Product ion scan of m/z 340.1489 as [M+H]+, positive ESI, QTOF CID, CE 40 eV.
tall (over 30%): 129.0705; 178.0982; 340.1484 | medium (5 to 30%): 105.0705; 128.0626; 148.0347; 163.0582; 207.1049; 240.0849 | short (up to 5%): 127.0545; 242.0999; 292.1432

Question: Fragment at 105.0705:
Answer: C8H9+
Question: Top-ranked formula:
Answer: C19H21N3OS
Question: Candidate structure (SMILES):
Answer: CCc1n[nH]c(=O)c(-c2nc(-c3cc(C)ccc3C)cs2)c1CC
Question: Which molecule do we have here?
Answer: 4-[4-(2,5-dimethylphenyl)-1,3-thiazol-2-yl]-5,6-diethyl-2,3-dihydropyridazin-3-one
